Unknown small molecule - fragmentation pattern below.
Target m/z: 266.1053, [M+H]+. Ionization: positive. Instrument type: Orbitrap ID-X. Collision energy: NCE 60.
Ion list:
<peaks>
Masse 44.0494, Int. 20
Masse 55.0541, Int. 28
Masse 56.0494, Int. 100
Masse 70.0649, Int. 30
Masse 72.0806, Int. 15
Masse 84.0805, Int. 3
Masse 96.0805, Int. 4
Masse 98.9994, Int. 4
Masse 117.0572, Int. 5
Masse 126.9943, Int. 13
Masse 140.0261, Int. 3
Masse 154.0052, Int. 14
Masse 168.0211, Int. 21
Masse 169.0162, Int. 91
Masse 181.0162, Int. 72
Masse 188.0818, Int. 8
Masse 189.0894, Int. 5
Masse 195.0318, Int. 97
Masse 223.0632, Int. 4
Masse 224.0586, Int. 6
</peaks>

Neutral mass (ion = [M+H]+): 266.1053 - 1.0073 = 265.0980 Da.
Mass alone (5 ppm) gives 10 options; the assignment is C13H16ClN3O, error -0.6 ppm, RDBE 7.
MS2 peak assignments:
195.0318 C9H8ClN2O+, loss of C4H9N
181.0162 C8H6ClN2O+, loss of C5H11N
169.0162 C7H6ClN2O+, loss of C6H11N
70.0649 C4H8N+, loss of C9H9ClN2O
56.0494 C3H6N+, loss of C10H11ClN2O
Answer: C13H16ClN3O, CC1CCN(c2nc3cc(Cl)ccc3o2)CCN1
